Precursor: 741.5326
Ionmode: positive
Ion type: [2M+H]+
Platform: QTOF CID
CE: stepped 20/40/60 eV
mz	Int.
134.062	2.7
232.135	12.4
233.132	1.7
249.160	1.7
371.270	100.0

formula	C23H34N2O2
smiles	CC1CN(C(=O)c2ccc(CNC3CCCCC3C3CC3)cc2)CC(C)O1
